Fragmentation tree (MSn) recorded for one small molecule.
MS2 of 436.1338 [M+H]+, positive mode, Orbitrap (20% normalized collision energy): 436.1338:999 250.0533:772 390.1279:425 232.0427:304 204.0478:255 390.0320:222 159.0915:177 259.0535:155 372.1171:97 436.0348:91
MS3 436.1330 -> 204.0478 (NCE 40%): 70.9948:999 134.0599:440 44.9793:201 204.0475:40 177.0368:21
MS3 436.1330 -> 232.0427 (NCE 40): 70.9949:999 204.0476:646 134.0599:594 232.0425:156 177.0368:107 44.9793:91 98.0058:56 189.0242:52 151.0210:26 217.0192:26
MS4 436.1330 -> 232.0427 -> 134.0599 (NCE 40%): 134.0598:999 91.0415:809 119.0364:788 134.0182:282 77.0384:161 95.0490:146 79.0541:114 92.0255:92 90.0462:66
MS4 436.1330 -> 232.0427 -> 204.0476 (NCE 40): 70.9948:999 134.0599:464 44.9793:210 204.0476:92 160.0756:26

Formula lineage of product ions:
C23H22N3O4S+ -(C12H12N2O3)-> C11H10NOS+
C23H22N3O4S+ -(C11H12N2O2)-> C12H10NO2S+ -(CO)-> C11H10NOS+
- Based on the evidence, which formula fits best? C23H21N3O4S
- In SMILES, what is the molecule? COc1ccc(-c2nc(CC(=O)NC(Cc3c[nH]c4ccccc34)C(=O)O)cs2)cc1
